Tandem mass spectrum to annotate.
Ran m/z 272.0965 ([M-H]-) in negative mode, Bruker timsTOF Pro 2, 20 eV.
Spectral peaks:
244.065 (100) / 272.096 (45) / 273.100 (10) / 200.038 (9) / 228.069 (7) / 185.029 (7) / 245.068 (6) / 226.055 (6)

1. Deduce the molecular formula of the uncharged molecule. C12H19NO4S
2. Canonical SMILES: CCOc1cc(C)c(C)cc1S(=O)(=O)NCCO
